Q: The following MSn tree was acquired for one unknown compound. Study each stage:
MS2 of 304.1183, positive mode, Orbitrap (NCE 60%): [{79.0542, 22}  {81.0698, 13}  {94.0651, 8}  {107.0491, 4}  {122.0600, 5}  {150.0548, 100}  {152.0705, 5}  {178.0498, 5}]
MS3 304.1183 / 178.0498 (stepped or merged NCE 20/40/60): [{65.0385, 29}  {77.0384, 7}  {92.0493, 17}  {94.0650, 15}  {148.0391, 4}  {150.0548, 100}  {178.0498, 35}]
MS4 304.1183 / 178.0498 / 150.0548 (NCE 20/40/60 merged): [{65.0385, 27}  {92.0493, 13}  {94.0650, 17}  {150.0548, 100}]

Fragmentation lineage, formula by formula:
C16H18NO5+, minus C7H10O2 gives C9H8NO3+, minus CO gives C8H8NO2+
Precursor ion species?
[M+H]+
Write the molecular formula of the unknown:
C16H17NO5
Identify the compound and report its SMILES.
Cc1cc2c(cc1NC(=O)C1CC=CCC1C(=O)O)OCO2
